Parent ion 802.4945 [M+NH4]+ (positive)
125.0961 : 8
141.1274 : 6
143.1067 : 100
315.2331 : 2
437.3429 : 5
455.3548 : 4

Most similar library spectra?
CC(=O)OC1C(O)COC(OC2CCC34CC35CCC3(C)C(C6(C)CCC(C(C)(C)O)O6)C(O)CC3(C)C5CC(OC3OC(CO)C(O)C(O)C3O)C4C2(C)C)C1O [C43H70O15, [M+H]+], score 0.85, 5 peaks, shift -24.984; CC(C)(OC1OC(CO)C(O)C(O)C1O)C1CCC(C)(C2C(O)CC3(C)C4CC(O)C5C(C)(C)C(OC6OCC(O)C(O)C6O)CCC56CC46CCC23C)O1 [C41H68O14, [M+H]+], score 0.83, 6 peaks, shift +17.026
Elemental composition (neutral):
C41H68O14
Structure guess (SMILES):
CC(C)(O)C1CCC(C)(C2C(O)CC3(C)C4CC(O)C5C(C)(C)C(OC6OCC(O)C(O)C6OC6OC(CO)C(O)C(O)C6O)CCC56CC46CCC23C)O1
State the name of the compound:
Astragaloside III
Organisms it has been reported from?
Astragalus mongholicus, Astragalus membranaceus, Astragalus sieversianus, Astragalus propinquus and 5 more
MS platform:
Orbitrap ID-X
Energy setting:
15% (normalized)
